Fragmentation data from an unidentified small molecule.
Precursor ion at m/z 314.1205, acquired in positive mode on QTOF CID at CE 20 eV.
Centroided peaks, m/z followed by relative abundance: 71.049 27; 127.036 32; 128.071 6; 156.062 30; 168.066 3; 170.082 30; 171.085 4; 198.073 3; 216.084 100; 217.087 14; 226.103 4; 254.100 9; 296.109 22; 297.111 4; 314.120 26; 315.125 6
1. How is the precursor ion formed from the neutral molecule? [M+H]+
2. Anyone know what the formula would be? C15H17F2NO4
3. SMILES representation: c1ccc(CN(CCC(=O)O)C(=O)C2CCCO2)c(F)c1F
